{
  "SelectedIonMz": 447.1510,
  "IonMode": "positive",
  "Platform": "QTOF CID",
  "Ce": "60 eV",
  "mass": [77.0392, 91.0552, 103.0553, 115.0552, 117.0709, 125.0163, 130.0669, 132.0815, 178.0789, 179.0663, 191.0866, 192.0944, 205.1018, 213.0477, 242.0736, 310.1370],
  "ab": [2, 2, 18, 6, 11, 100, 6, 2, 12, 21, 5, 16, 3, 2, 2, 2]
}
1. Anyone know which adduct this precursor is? [M+H]+
2. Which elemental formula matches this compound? C23H27ClN2O3S
3. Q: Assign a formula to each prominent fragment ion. 117.0709 C9H9+; 115.0552 C9H7+; 103.0553 C8H7+
4. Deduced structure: CN(C)S(=O)(=O)c1cccc2c1CCN(C(=O)C1(c3ccc(Cl)cc3)CCCC1)C2
